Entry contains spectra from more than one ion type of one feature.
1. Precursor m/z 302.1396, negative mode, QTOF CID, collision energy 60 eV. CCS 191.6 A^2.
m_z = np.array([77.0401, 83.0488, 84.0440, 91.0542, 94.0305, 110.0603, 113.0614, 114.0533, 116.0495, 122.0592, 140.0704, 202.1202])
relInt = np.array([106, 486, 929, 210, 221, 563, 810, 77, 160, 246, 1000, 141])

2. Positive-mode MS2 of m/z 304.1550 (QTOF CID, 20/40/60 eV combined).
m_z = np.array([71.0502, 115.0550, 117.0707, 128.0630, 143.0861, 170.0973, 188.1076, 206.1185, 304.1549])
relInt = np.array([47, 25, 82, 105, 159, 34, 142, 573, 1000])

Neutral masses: 303.1469 from 302.1396 as [M-H]-; 303.1477 from 304.1550 as [M+H]+.
What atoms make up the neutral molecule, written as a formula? C17H21NO4. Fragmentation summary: from the [M+H]+ precursor, 206.1185 C12H16NO2+; 188.1076 C12H14NO+; 143.0861 C11H11+; 128.0630 C10H8+; 117.0707 C9H9+. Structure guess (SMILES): O=C(O)c1ccccc1C1CCN(C(=O)C2CCCO2)CC1.
